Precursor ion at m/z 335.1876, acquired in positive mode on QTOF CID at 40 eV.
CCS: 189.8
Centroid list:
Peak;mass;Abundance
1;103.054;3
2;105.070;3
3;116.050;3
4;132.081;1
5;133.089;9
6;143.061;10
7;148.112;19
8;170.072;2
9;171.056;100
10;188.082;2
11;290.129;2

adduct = [M+H]+
formula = C20H22N4O
smiles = CN(C)CC(NC(=O)c1ccc(-n2cccn2)cc1)c1ccccc1
